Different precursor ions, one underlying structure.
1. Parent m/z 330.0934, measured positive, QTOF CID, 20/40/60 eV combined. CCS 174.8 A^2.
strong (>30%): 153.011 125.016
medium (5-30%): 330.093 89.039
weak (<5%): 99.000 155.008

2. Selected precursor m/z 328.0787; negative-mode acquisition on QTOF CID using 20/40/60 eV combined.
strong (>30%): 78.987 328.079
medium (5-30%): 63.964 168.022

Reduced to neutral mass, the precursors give 329.0861 from 330.0934 as [M+H]+, 329.0860 from 328.0787 as [M-H]-.
Formula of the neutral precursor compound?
C15H20ClNO3S
Give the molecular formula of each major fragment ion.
from the [M-H]- precursor, 168.022 C8H7ClNO-, 78.987 CH3O2S-, 63.964 O2S-
Chemical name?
4-chloro-N-[(1R,2R)-2-methanesulfonylcyclohexyl]-3-methylbenzamide
2D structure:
Cc1cc(C(=O)NC2CCCCC2S(C)(=O)=O)ccc1Cl
